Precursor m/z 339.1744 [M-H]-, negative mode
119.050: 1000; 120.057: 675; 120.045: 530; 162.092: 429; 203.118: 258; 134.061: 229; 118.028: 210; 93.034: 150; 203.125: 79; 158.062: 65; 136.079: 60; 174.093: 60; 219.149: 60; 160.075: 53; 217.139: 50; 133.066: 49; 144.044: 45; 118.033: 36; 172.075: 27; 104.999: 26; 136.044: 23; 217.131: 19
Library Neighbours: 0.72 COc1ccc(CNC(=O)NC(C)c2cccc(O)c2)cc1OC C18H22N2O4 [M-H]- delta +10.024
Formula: C17H28N2O3S
Fragments: 120.057 C8H8O-; 120.045 C7H6NO-; 119.050 C8H7O-
Smiles: CC(C)CS(=O)(=O)N1CCC(NC(C)c2cccc(O)c2)CC1
Instrument: Bruker timsTOF Pro 2
Collision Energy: 60 eV
Ccs: 178.8
